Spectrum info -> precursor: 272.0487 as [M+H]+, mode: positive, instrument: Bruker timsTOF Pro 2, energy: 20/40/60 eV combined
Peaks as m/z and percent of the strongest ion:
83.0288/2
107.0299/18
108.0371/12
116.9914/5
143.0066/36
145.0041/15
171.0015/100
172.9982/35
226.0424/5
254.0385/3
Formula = C12H11ClFNO3
Smiles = Cc1cc(C(=O)NC2(C(=O)O)CC2)c(Cl)cc1F
